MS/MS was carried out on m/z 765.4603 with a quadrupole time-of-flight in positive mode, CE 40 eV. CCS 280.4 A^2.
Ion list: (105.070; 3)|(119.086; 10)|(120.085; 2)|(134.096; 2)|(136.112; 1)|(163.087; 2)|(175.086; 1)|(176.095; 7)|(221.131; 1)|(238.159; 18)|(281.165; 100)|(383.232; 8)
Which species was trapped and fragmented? [2M+H]+
Determine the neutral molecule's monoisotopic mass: 382.2256
Proposed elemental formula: C23H30N2O3
Degree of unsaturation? 10
Which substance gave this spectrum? 3-[(4-ethylphenyl)methyl]-1-({4-[(oxan-4-yloxy)methyl]phenyl}methyl)urea
Top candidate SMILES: CCc1ccc(CNC(=O)NCc2ccc(COC3CCOCC3)cc2)cc1
